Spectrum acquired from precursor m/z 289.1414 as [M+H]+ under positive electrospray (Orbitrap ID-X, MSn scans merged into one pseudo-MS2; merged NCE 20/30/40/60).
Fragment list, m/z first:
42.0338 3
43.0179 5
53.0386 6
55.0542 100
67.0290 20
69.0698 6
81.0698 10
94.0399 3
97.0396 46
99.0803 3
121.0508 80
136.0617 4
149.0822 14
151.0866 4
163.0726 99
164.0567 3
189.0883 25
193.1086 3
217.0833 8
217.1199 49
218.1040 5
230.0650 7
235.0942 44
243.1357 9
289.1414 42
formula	C13H16N6O2
smiles	CC(OCC1CC1)C(=O)Nc1ncnn1-c1ncccn1
